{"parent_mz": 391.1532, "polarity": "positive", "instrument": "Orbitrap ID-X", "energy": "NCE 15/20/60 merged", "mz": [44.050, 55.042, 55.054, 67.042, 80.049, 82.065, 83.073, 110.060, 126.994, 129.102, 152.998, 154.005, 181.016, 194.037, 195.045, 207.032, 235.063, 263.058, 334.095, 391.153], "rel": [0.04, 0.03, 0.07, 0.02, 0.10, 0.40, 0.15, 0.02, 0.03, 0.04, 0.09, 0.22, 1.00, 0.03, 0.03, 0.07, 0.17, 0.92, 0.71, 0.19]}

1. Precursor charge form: [M+H]+
2. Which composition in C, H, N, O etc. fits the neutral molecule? C19H23ClN4O3
3. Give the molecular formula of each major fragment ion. 334.095 C16H17ClN3O3+, 263.058 C13H12ClN2O2+, 235.063 C12H12ClN2O+, 181.016 C8H6ClN2O+, 154.005 C7H5ClNO+, 83.073 C5H9N+, 82.065 C5H8N+, 80.049 C5H6N+
4. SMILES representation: CN(CC(=O)NC1CC1)C(=O)C1CCN(c2noc3ccc(Cl)cc23)CC1
